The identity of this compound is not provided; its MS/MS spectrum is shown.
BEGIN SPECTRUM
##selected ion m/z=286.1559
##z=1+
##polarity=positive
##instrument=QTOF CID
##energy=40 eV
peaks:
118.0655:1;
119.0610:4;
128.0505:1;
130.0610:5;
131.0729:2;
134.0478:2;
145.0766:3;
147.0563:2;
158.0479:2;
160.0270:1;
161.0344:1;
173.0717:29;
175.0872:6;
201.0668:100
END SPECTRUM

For [M+H]+ the neutral molecule weighs 286.1559 - 1.0073 = 285.1486.
Formula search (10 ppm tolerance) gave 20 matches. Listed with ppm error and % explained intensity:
C9H19N9S +0.7 ppm, 69%
C8H21ClFN7O +2.1 ppm, 82%
C7H21FN7O2P +2.8 ppm, 92%
C16H19N3O2 +3.1 ppm, 96%
The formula C16H19N3O2 best accounts for the observed fragments, at +3.1 ppm and RDBE 9.
Breaking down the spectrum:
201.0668 C11H9N2O2+, loss of C5H11N
175.0872 C10H11N2O+, loss of C6H9NO
173.0717 C10H9N2O+, loss of C6H11NO
145.0766 C9H9N2+, loss of C7H11NO2
119.0610 C7H7N2+, loss of C9H13NO2
Structure: C=C(C)CCNC(=O)c1ccc2[nH]c(=O)n(C3CC3)c2c1 (C16H19N3O2).
